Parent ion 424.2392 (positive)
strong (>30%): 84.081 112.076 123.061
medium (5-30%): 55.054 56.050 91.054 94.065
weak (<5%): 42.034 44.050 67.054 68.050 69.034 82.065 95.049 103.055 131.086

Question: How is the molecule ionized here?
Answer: [M+H]+
Question: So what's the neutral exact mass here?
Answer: 423.2322
Question: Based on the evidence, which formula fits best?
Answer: C25H30FN3O2
Question: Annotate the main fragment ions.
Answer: 123.061 C8H8F+, 112.076 C6H10NO+, 94.065 C6H8N+, 84.081 C5H10N+, 56.050 C3H6N+
Question: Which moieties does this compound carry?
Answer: amide; urea; benzene ring; piperidine; aryl fluoride
Question: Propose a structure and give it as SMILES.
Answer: Cc1ccc(CNC(=O)C2CCN(C(=O)NC3CC(c4ccccc4)C3)CC2)cc1F
Question: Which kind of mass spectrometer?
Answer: Orbitrap ID-X
Question: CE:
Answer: NCE 60
